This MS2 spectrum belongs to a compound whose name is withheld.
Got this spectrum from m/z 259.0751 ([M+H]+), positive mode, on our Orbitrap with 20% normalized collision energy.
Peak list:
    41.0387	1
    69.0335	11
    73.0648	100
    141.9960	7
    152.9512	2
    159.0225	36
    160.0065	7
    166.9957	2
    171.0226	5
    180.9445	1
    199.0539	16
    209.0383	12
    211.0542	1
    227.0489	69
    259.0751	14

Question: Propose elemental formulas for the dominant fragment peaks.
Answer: 227.0489 C9H11N2O3S+; 209.0383 C9H9N2O2S+; 199.0539 C8H11N2O2S+; 171.0226 C6H7N2O2S+; 159.0225 C5H7N2O2S+; 141.9960 C5H4NO2S+; 73.0648 C4H9O+; 69.0335 C4H5O+
Question: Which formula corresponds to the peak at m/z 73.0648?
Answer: C4H9O+
Question: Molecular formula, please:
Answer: C10H14N2O4S
Question: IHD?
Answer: 5
Question: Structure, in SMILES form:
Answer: O(C)C(C)(C)C(=O)NCc1nc(C(=O)O)cs1
